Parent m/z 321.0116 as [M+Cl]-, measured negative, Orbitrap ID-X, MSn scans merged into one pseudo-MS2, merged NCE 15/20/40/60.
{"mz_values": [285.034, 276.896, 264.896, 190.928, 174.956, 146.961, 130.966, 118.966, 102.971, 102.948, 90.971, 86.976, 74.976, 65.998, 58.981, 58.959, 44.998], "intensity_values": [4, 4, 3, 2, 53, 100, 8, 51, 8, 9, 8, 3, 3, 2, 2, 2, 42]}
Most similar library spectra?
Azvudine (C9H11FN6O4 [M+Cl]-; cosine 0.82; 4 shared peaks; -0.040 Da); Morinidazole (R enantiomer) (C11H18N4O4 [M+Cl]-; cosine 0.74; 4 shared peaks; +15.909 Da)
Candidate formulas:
C8H16Cl2N4OS (0.0 ppm), C11H8F6O2 (-2.3 ppm), C14H10N2O3S (+3.4 ppm), C13H12ClFO4 (+4.8 ppm); 23 CHNOPSFCl formulas within 5 ppm
Deduce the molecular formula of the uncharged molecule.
C14H10N2O3S
Precursor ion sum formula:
C14H10ClN2O3S-
State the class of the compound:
Indoles and derivatives / Indolecarboxylic acids and derivatives
Identify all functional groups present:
ester, ketone, methoxy, benzene ring, indole, thiazole
Proposed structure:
COC(=O)c1csc(C(=O)c2c[nH]c3ccccc23)n1
